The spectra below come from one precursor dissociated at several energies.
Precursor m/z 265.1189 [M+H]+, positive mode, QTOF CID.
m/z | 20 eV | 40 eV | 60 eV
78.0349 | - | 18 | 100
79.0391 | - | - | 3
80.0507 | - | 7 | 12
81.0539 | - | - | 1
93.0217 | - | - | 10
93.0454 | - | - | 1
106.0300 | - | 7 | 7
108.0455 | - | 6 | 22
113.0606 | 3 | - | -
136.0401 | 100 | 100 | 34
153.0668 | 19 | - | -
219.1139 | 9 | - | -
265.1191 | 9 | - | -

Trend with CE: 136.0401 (C7H6NO2+) dominant early, 78.0349 (C5H4N+) dominant late.
Q: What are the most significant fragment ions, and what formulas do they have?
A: 153.0668 C7H9N2O2+; 136.0401 C7H6NO2+; 108.0455 C6H6NO+; 93.0217 C5H3NO+; 80.0507 C5H6N+; 78.0349 C5H4N+
Q: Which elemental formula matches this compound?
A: C13H16N2O4
Q: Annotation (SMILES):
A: COc1ncccc1C(=O)NC(C)(C(=O)O)C1CC1
